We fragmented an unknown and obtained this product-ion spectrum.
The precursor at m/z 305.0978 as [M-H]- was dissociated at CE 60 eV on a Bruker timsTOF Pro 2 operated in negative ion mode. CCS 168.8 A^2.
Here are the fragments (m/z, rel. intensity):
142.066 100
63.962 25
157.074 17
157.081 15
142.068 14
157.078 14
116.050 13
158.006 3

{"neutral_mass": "306.1038", "precursor_ion": "C15H17N2O3S-", "fragments": "158.006 C9H4NS-, 142.066 C10H8N-, 63.962 O2S-", "formula": "C15H18N2O3S", "rdbe": "8", "groups": "alcohol; sulfonamide; benzene ring; pyridine", "smiles": "c12ccc(C)c(S(=O)(=O)NCC(O)C3CC3)c1cccn2"}
